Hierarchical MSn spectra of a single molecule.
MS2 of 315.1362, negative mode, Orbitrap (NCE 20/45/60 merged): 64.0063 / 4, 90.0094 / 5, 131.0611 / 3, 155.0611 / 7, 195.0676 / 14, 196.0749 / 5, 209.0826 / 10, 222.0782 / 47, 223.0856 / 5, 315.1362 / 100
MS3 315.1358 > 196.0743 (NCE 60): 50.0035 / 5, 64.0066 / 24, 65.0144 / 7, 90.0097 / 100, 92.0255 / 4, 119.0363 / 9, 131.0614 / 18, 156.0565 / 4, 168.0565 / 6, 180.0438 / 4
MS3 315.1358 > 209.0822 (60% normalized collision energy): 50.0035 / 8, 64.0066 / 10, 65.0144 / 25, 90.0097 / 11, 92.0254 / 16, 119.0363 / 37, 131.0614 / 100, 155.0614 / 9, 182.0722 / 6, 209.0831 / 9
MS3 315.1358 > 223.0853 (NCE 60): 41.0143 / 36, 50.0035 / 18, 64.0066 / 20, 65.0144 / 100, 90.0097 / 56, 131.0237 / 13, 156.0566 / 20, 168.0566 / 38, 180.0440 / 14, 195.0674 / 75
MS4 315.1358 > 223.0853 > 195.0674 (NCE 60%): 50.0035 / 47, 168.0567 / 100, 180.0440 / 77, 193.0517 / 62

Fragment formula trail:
C18H15N6- -(C7H7N2)-> C11H8N4-
C18H15N6- -(C6H6N2)-> C12H9N4-
C18H15N6- -(C6H6N)-> C12H9N5- -(CH2N)-> C11H7N4-
1. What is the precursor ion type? [M-H]-
2. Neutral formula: C18H16N6
3. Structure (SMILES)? c1(CNc2ncnc3c2cnn3-c2cccc(C)c2)cccnc1
